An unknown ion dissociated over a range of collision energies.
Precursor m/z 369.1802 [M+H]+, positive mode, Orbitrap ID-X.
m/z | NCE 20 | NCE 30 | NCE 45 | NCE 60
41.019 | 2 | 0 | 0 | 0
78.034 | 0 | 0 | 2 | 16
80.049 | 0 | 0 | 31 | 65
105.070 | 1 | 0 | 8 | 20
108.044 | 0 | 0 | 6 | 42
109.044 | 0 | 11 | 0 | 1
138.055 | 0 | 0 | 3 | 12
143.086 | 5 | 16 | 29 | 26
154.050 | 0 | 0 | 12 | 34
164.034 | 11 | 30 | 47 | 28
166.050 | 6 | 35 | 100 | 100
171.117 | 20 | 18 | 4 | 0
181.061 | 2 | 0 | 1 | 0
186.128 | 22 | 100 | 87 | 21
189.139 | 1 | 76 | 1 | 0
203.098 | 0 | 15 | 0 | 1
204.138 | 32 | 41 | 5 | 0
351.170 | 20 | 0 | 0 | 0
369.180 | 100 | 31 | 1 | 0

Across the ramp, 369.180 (C21H25N2O4+) is the base peak at the low end and 166.050 (C8H8NO3+) at the high end.
1. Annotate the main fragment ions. 351.170 C21H23N2O3+; 204.138 C13H18NO+; 186.128 C13H16N+; 171.117 C13H15+; 166.050 C8H8NO3+; 164.034 C8H6NO3+; 143.086 C11H11+; 138.055 C7H8NO2+
2. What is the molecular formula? C21H24N2O4
3. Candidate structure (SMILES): COC(=O)c1cncc(C(=O)N2CCC(C(O)c3ccccc3C)CC2)c1
